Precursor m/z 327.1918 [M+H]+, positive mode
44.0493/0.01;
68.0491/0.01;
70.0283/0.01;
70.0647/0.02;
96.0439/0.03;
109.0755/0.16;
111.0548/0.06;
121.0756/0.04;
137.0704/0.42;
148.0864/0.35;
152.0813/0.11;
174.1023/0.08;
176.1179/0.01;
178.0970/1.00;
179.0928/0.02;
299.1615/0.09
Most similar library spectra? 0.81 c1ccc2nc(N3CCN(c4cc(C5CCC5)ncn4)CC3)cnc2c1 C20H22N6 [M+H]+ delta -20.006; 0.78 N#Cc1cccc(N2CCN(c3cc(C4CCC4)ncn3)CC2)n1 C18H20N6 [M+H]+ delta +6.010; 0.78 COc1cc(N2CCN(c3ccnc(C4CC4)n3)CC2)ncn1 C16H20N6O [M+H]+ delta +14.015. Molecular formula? C17H22N6O. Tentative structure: COc1cc(N2CCN(c3cc(C4CCC4)ncn3)CC2)ncn1. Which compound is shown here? 4-cyclobutyl-6-[4-(6-methoxypyrimidin-4-yl)piperazin-1-yl]pyrimidine. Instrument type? Orbitrap ID-X. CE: NCE 60.
